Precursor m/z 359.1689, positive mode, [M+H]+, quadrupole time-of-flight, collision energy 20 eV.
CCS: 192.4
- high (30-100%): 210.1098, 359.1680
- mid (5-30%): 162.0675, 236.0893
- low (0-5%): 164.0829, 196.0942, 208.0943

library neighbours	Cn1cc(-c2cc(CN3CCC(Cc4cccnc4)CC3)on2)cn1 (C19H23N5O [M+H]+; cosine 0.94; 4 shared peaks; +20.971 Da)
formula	C19H20F2N4O
smiles	Cn1cc(-c2cc(CN3CCCC(c4cc(F)ccc4F)C3)on2)cn1
